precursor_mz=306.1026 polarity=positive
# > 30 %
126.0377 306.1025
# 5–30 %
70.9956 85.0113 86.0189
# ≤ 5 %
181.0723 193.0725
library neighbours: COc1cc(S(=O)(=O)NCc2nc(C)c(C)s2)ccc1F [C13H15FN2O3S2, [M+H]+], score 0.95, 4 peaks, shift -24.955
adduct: [M+H]+
neutral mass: 305.0946
formula: C13H15N5O2S
fragments: 193.0725 C8H9N4O2+, 126.0377 C6H8NS+
smiles: n1cn(Cc2nc(C)c(C)s2)c2c(=O)n(C)c(=O)n(C)c12
instrument: Bruker timsTOF Pro 2
collision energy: 20/40/60 eV combined
ccs: 167.1
